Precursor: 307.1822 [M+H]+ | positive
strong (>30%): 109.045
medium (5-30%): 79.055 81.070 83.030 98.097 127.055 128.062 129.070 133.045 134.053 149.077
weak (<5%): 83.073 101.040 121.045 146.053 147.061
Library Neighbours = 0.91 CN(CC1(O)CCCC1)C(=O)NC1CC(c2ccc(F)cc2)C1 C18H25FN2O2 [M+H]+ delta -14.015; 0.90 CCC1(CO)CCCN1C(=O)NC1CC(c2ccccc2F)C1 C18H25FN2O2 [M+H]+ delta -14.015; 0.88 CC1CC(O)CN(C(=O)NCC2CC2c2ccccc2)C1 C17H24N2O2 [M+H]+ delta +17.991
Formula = C17H23FN2O2
Precursor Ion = C17H24FN2O2+
Fragments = 134.053 C9H7F+, 133.045 C9H6F+, 129.070 C10H9+, 128.062 C10H8+, 109.045 C7H6F+, 98.097 C6H12N+, 81.070 C6H9+, 79.055 C6H7+
Diagnostic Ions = 109.045 = fluorobenzyl
Smiles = CC1CC(O)CN(C(=O)NC2CC(c3ccc(F)cc3)C2)C1
Instrument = Bruker timsTOF Pro 2
Collision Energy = 60 eV
Ccs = 178.2
